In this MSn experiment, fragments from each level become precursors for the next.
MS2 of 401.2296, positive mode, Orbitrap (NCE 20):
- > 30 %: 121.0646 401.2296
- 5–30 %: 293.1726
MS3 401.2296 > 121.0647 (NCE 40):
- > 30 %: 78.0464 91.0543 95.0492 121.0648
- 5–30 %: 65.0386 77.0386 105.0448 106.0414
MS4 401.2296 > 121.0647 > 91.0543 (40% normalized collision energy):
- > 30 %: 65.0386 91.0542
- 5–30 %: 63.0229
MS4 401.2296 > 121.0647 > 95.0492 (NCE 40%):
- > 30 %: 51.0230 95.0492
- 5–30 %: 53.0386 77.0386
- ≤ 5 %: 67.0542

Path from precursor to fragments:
C20H29N6O3+ -(C12H20N6O2)-> C8H9O+ -(CH2O)-> C7H7+
C20H29N6O3+ -(C12H20N6O2)-> C8H9O+ -(C2H2)-> C6H7O+
1. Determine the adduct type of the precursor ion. [M+H]+
2. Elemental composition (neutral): C20H28N6O3
3. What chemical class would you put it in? Imidazopyrimidines / Purines and purine derivatives
4. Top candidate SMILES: COc1ccc(CNc2nc(N(CCO)CCO)nc3c2ncn3C(C)C)cc1
